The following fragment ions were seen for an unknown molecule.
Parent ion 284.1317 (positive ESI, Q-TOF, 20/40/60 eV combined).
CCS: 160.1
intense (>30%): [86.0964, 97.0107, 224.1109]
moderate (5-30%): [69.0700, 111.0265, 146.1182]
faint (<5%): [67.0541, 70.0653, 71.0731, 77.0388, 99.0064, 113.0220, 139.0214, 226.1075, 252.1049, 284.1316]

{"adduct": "[M+H]+", "precursor_ion": "C14H22NO3S+", "formula": "C14H21NO3S", "groups": "ester; amide; methoxy; thiophene", "name": "methyl 3,3-dimethyl-2-[3-(thiophen-3-yl)propanamido]butanoate", "smiles": "COC(=O)C(NC(=O)CCc1ccsc1)C(C)(C)C"}
